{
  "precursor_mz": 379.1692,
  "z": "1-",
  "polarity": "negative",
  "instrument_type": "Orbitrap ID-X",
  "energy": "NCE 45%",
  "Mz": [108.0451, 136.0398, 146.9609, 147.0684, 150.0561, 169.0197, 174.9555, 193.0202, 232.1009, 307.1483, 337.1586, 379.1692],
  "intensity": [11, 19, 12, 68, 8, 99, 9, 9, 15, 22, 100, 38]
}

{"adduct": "[M-H]-", "formula": "C19H28N2O4S", "smiles": "CC(=O)Nc1cc(S(=O)(=O)N2CCCC(CC3CCOC3)C2)ccc1C"}
